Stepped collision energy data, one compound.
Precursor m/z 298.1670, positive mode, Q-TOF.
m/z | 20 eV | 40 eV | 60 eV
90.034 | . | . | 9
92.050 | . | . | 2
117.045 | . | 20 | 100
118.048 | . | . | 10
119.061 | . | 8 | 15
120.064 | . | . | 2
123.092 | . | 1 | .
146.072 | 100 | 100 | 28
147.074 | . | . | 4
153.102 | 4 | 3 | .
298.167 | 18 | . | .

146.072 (C8H8N3+) rules the low-energy spectrum, and 117.045 (C7H5N2+) rules the high-energy one.
adduct	[M+H]+
formula	C16H19N5O
smiles	n1ccc(C2OCCC2CNc2cc3cc[nH]c3cn2)n1C
